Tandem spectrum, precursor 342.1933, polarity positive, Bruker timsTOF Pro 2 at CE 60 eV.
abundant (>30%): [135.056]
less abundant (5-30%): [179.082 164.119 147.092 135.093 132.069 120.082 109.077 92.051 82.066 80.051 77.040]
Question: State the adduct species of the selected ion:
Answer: [M+H]+
Question: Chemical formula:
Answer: C18H23N5O2
Question: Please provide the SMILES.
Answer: CCc1ncc2c(n1)CCN(C(=O)c1n[nH]c3c1CC(C)OC3C)C2
